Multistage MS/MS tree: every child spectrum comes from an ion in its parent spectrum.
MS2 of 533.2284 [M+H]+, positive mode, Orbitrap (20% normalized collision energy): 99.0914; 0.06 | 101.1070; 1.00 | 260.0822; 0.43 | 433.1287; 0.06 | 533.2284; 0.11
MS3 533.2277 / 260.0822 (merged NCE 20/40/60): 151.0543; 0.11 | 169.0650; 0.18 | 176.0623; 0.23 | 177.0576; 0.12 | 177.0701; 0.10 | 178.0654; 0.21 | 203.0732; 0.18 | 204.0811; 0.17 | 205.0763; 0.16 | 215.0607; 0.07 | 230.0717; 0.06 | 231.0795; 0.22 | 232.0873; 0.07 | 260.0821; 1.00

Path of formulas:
C29H28F3N6O+, minus C13H18F3N3 gives C16H10N3O+
- Chemical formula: C29H27F3N6O
- Proposed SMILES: c1(C(=O)Nc2ccc(CN3CCN(C)CC3)c(C(F)(F)F)c2)ccc(C)c(C#Cc2cnc3[nH]ncc3c2)c1
